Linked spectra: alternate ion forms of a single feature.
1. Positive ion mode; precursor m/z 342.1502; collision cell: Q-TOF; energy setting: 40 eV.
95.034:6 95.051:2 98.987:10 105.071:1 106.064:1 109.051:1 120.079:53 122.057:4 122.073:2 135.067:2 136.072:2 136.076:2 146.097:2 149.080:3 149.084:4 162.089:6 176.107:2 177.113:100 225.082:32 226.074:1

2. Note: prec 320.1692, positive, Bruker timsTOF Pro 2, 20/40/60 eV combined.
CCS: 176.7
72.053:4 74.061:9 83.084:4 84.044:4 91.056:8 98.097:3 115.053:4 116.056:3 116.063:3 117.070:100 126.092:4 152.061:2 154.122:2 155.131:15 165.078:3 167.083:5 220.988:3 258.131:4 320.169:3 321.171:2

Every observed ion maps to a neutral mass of 319.1610 from 342.1502 as [M+Na]+; 319.1619 from 320.1692 as [M+H]+.
Question: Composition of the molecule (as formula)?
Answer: C18H25NO2S
Question: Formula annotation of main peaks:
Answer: from the [M+Na]+ precursor, 225.082 C11H15NO2S+, 177.113 C9H16NNaO+, 120.079 C6H11NNa+, 98.987 C2H4NaOS+, 95.034 C3H6NNaO+
Question: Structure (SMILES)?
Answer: CC(C(=O)NC1CCCCC1)S(=O)CC=Cc1ccccc1
